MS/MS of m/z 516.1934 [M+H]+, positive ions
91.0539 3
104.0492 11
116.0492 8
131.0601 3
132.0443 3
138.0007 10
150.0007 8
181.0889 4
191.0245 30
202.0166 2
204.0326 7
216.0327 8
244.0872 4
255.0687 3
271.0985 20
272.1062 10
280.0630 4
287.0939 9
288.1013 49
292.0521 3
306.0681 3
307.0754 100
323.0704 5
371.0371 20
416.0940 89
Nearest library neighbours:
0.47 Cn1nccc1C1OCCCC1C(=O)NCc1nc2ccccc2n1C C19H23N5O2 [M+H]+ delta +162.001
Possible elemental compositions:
C24H30ClN7O2S (-1.7 ppm), C24H27ClF5N5 (-2.7 ppm), C18H34ClF4N3O5S (+3.4 ppm), C17H36ClF2N3O8S (-3.6 ppm), C21H28ClF6N5O (-4.9 ppm); 185 CHNOPSFCl formulas within 5 ppm
Based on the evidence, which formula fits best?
C24H30ClN7O2S
Determine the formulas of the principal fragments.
416.0940 C19H19ClN5O2S+; 371.0371 C17H12ClN4O2S+; 288.1013 C14H15ClN5+; 216.0327 C11H7ClN3+; 150.0007 C7H4NOS+; 138.0007 C6H4NOS+; 116.0492 C8H6N+; 104.0492 C7H6N+
Ring/double-bond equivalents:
13
Substructures:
tertiary amine; aniline nitrogen; sulfonamide; benzene ring; piperazine; pyrimidine; aryl chloride
Predicted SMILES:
CN1CCN(Cc2ccc(Nc3ncc(Cl)c(Nc4ccccc4S(=O)(=O)N(C)C)n3)cc2)CC1
Name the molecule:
Dubermatinib
Which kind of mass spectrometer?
Orbitrap ID-X
Energy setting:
stepped or merged NCE 15/20/60
